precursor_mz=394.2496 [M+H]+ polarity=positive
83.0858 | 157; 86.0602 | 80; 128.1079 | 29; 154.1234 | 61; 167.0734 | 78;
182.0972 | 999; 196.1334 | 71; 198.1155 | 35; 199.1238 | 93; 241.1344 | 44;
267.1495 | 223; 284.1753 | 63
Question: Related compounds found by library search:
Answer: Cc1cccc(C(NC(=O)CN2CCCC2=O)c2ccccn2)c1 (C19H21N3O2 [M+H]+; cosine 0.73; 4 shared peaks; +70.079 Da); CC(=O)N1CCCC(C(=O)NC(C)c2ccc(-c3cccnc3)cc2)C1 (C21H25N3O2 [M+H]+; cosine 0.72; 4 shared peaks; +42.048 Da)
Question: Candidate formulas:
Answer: C19H34F3N3S (-0.6 ppm), C24H31N3O2 (+1.8 ppm), C16H36ClN7S (-4.6 ppm), C20H37ClFNO3 (-5.8 ppm), C18H36FN3O3S (-9.7 ppm); 36 CHNOPSFCl formulas within 10 ppm
Question: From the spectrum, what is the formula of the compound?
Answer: C24H31N3O2
Question: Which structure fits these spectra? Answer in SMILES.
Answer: CC(CC(=O)NC(C)c1ccc(-c2ccncc2)cc1)NC(=O)C1CCCCC1
Question: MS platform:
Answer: Bruker timsTOF Pro 2
Question: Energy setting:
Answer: 40 eV
Question: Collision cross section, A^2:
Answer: 214.3
